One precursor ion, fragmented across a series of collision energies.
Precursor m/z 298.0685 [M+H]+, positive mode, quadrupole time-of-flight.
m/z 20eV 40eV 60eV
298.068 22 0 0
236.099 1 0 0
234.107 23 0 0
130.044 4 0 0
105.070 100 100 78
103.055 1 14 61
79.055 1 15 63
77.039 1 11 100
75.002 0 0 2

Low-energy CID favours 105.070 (C8H9+), whereas high-energy CID favours 77.039 (C6H5+).
Label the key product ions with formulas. 105.070 C8H9+; 103.055 C8H7+; 79.055 C6H7+; 77.039 C6H5+
Which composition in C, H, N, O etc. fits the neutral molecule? C12H15N3O2S2
Structure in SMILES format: CCc1nnc(NS(=O)(=O)CCc2ccccc2)s1
